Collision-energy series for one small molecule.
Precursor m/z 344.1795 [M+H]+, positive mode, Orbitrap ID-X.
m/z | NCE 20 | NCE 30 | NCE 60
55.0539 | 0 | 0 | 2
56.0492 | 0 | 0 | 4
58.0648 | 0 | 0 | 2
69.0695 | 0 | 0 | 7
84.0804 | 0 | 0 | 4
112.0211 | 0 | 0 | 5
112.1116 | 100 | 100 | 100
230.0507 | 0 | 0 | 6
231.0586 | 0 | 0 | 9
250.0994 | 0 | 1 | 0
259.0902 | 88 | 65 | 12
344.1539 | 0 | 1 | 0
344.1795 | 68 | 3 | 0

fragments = 259.0902 C14H15N2OS+, 112.1116 C7H14N+
formula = C19H25N3OS
smiles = c1cc(OCC)ccc1-c1ccc(SCCN2CCCCC2)nn1
